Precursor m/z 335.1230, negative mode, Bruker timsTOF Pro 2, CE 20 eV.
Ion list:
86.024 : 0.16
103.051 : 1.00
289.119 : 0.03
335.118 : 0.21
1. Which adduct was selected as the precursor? [M+HCOO]-
2. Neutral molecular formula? C13H17F3N2O2
3. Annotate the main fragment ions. 103.051 C3H7N2O2-, 86.024 C3H4NO2-
4. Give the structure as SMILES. N(C(=O)NCCO)C(C)Cc1ccccc1C(F)(F)F
